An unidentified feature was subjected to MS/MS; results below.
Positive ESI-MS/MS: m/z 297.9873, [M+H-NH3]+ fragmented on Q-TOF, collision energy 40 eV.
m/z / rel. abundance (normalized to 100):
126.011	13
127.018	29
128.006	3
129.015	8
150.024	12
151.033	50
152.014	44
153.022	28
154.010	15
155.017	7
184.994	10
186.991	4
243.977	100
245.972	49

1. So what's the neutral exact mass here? 314.0063
2. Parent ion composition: C11H9ClN3OS2+
3. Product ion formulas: 243.977 C8H7ClN3S2+; 126.011 C6H5ClN+
4. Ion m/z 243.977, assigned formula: C8H7ClN3S2+
5. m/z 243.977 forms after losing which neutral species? C3H2O
6. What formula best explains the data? C11H11ClN4OS2
7. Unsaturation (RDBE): 8
8. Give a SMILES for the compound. NC(=O)CCSc1nnc(Nc2ccccc2Cl)s1
